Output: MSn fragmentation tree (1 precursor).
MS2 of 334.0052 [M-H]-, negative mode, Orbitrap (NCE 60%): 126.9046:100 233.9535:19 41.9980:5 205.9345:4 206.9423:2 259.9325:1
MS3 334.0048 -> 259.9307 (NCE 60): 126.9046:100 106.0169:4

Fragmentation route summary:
C10H13IN3O2- -(C4H10O)-> C6H3IN3O-
- Formula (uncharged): C10H14IN3O2
- Structure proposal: CC(C)(C)OC(=O)N1Cc2[nH]nc(I)c2C1
